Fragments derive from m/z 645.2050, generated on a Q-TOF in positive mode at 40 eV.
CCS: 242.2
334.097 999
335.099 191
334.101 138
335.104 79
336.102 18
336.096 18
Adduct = [2M+Na]+
Formula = C17H14FN3O2
Precursor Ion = C34H28F2N6NaO4+
